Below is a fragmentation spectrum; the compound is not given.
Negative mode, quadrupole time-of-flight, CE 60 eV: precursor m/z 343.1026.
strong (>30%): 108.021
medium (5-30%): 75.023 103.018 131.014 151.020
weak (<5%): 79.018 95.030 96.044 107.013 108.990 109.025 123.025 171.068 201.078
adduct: [M-H]-
fragments: 151.020 C8H4FO2-; 131.014 C8H3O2-; 103.018 C7H3O-
formula: C14H15F3N4O3
groups: amide, benzene ring, trifluoromethyl
smiles: c1ccc(OCC(=O)Nc2nc(C)nn2C)c(OCC(F)(F)F)c1
